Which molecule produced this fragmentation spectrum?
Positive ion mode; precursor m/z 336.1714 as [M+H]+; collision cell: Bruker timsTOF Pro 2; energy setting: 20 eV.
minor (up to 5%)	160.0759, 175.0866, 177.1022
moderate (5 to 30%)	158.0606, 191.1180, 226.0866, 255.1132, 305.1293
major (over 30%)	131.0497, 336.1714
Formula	C20H21N3O2
Smiles	CN1C(=O)CC(CNCc2coc3ccccc23)C1c1cccnc1
